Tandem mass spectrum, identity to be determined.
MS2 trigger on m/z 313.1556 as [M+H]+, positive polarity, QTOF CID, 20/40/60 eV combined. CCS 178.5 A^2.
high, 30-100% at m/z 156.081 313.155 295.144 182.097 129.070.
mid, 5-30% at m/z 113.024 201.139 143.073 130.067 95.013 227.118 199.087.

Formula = C18H20N2O3
Smiles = O=C(O)C1(C(=O)N2CCC(c3c[nH]c4ccccc34)CC2)CC1
Name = 1-[4-(1H-indol-3-yl)piperidine-1-carbonyl]cyclopropane-1-carboxylic acid
